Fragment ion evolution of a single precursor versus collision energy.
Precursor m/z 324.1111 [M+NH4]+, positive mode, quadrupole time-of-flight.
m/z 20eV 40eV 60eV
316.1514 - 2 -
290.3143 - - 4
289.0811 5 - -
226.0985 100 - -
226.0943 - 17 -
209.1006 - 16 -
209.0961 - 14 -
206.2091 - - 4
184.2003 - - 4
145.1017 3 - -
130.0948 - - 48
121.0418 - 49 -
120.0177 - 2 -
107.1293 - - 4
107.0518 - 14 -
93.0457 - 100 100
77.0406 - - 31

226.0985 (C13H12N3O+) rules the low-energy spectrum, and 93.0457 (C5H5N2+) rules the high-energy one.
1. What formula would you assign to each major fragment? 226.0985 C13H12N3O+, 93.0457 C5H5N2+
2. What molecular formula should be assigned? C13H14N4O3S
3. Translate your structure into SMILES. Cc1cnc(C(=O)Nc2ccc(CS(N)(=O)=O)cc2)cn1
